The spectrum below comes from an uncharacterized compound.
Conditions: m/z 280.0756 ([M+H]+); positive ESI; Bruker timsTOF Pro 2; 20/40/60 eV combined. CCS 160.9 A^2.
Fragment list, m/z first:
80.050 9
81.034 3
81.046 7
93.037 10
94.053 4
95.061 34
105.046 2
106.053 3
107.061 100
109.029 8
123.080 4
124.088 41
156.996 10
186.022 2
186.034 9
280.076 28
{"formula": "C12H13N3O3S", "smiles": "O=S(=O)(c1ccccc1O)N1CC(c2cc[nH]n2)C1"}
